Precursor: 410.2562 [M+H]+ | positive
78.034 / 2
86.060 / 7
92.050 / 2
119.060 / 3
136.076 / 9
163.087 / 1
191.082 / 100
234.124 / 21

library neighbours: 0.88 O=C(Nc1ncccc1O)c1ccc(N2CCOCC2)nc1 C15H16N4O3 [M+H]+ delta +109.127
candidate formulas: C20H40FNO2S2 (+1.2 ppm), C23H31N5O2 (+2.8 ppm), C15H32FN7O5 (+9.8 ppm); 41 CHNOPSFCl formulas within 10 ppm
formula: C23H31N5O2
precursor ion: C23H32N5O2+
fragments: 234.124 C12H16N3O2+; 191.082 C10H11N2O2+; 86.060 C4H8NO+
smiles: Cc1cccc(N2CCN(CCNC(=O)c3ccc(N4CCOCC4)nc3)CC2)c1
instrument: Bruker timsTOF Pro 2
collision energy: 60 eV
ccs: 216.8
